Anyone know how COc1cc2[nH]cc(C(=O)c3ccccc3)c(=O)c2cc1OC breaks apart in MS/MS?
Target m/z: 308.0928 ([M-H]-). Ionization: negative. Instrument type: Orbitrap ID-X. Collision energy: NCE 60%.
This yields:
tall (30-100%): 250.0499 [C15H8NO3-] 292.0605 [C17H10NO4-] | medium (5-30%): 264.0656 [C16H10NO3-] 278.0447 [C16H8NO4-] | short (0-5%): 263.0574 [C16H9NO3-]
